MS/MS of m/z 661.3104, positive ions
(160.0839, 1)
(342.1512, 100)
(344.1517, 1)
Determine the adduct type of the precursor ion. [2M+Na]+. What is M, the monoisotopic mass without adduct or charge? 319.1620. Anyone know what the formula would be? C13H20F3N5O. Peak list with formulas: 342.1512 C13H20F3N5NaO+. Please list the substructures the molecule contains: amide; tertiary amine; trifluoromethyl. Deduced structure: C1CC1c1nnc(CN(C)C(C)C(=O)NCC(F)(F)F)n1C. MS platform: Bruker timsTOF Pro 2. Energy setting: 20/40/60 eV combined. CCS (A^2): 243.5.
